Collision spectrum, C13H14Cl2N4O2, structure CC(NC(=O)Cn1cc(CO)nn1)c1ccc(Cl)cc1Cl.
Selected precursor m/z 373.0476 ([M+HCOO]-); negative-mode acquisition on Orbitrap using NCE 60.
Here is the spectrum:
MID [5-30%]: 97.040, 109.040
HIGH [above 30% of base peak]: 41.998, 98.036, 44.998, 66.034, 68.025, 198.959
